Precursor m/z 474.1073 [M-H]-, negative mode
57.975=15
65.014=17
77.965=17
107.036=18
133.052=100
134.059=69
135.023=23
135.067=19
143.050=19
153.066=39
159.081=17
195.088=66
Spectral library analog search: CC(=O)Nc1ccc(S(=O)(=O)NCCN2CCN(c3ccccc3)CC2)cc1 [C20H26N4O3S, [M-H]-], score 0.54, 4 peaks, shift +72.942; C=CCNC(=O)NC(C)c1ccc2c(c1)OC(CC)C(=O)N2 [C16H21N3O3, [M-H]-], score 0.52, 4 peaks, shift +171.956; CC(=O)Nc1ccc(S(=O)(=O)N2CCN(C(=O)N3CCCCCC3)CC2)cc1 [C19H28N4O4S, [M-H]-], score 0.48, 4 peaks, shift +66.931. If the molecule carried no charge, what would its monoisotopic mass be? 475.1160. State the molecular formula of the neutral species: C18H23F2N5O4S2. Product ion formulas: 135.023 C3H7N2O2S-, 77.965 NO2S-, 57.975 CNS-. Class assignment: Organosulfur compounds > Thioethers > Aryl thioethers. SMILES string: CC(Nc1cc(NS(=O)(=O)N2CCC2)nc(SCc2cccc(F)c2F)n1)C(O)CO. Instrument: Orbitrap ID-X. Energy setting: 45% (normalized).
